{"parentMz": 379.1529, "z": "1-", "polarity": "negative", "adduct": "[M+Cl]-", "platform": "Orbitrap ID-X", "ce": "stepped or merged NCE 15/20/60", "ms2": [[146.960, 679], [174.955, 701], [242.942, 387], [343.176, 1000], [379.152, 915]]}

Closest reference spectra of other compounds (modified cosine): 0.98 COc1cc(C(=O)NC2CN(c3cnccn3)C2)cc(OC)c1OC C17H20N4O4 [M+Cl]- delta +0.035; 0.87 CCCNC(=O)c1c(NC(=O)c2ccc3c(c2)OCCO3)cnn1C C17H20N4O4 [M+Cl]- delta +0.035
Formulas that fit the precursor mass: C17H28O7 (0.0 ppm), C15H28ClF3N2O (-2.1 ppm), C16H26F2N4S (-3.3 ppm), C18H24N4O3 (-3.9 ppm); 25 CHNOPSFCl formulas within 5 ppm
Which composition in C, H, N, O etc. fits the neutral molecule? C18H24N4O3
Ring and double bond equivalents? 9
Translate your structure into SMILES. CCc1noc2nc(C)n(CC(=O)NCCC3=CCCCC3)c(=O)c12
